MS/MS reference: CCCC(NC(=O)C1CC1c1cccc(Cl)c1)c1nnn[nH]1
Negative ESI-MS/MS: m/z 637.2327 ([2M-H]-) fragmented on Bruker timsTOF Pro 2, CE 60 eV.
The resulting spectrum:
30-100% | 194.0374
5-30% | 95.0606, 123.0685
CCS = 258.4
